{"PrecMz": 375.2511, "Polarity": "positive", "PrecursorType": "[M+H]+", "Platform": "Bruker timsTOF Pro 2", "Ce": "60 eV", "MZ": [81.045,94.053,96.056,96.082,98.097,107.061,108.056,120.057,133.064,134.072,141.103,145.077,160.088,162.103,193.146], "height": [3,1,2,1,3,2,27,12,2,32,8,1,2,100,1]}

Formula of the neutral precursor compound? C19H30N6O2. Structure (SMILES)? CC(=O)N1CCCC(CNC(=O)N(C)C2CCCN(c3cccnn3)C2)C1.
